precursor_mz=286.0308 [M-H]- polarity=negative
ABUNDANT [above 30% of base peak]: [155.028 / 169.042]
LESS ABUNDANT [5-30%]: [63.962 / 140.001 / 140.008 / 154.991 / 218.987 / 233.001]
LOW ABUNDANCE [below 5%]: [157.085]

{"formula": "C12H14ClNO3S", "groups": "sulfone; methoxy; nitrile; benzene ring; aryl chloride", "smiles": "COc1ccc(CS(=O)(=O)CCCC#N)cc1Cl", "name": "4-[(3-chloro-4-methoxyphenyl)methanesulfonyl]butanenitrile", "instrument": "Bruker timsTOF Pro 2", "collision_energy": "20 eV", "ccs": "162.6"}
